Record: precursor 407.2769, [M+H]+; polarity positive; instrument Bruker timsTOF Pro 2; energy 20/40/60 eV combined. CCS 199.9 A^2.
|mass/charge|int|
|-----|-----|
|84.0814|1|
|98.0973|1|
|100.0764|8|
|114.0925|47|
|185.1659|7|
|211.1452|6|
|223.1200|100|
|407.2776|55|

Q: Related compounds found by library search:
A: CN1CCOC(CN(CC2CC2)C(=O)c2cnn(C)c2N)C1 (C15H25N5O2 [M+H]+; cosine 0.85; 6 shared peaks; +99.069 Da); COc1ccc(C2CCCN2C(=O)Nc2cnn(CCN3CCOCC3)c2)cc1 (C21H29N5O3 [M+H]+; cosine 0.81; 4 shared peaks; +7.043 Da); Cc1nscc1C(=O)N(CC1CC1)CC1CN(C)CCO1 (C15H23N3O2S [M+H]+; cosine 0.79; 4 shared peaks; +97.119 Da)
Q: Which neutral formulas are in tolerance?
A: C20H34N6O3 (+0.9 ppm), C22H43ClO2S (+5.9 ppm), C15H32F2N10O (-8.0 ppm); 36 CHNOPSFCl formulas within 10 ppm
Q: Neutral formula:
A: C20H34N6O3
Q: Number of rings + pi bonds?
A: 7
Q: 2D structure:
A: N1(CCn2cc(NC(=O)N3CCCC(CN4CCOCC4)C3)cn2)CCOCC1
